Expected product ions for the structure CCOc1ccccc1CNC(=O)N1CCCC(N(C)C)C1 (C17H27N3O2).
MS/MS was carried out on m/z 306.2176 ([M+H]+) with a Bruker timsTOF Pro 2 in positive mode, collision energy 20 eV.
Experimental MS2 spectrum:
| m/z | rel. int. |
|---|---|
| 306.2181 | 100 |
| 135.0814 | 53 |
| 84.0810 | 49 |
| 261.1604 | 21 |
| 155.1188 | 13 |
| 170.1297 | 5 |
| 129.1392 | 4 |
| 218.1540 | 3 |
